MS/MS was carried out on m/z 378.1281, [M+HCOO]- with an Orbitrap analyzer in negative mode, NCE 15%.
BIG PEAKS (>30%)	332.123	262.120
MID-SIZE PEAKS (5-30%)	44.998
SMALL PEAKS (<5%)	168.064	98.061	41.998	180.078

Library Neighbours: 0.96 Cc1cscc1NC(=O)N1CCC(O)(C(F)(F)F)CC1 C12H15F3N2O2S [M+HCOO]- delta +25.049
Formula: C14H18F3N3O3
Smiles: COc1ncc(C)cc1NC(=O)N1CCC(O)(C(F)(F)F)CC1
